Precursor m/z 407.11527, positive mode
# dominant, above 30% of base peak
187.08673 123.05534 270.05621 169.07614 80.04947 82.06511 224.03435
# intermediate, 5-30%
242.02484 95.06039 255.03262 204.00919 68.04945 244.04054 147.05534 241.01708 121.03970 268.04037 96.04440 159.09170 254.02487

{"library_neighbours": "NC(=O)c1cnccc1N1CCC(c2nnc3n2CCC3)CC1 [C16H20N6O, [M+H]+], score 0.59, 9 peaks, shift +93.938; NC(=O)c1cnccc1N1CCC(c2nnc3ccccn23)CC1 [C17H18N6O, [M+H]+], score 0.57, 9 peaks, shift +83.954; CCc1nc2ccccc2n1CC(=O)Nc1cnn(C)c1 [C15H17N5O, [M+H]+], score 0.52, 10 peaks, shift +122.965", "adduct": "[M+H]+", "neutral_mass": "406.1075", "formula": "C19H17F3N4OS", "fragments": "270.05621 C13H11F3NS+, 242.02484 C11H7F3NS+, 224.03435 C11H8F2NS+, 187.08673 C11H11N2O+, 169.07614 C11H9N2+, 123.05534 C6H7N2O+, 82.06511 C5H8N+, 80.04947 C5H6N+", "groups": "amide; benzene ring; pyridine; piperidine; thiazole; trifluoromethyl", "smiles": "NC(=O)c1cnccc1N1CCC(c2nc3cc(C(F)(F)F)ccc3s2)CC1", "instrument": "Orbitrap ID-X", "collision_energy": "60% (normalized)"}
